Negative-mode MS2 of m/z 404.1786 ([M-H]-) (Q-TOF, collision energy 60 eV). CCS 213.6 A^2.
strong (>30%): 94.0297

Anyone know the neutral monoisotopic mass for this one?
405.1853
Candidate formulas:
C24H24FN3O2 (+1.5 ppm), C19H25ClFN7 (+3.6 ppm), C13H30ClF2N7OS (-7.5 ppm), C29H24FN (-8.4 ppm), C23H32ClNOS (-8.5 ppm); 104 CHNOPSFCl formulas within 10 ppm
Give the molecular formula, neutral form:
C24H24FN3O2
Q: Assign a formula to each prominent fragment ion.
94.0297 C5H4NO-
Unsaturation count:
14
Proposed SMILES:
O=C(NC1CCN(Cc2ccccc2F)CC1)c1cccc(Oc2ccncc2)c1
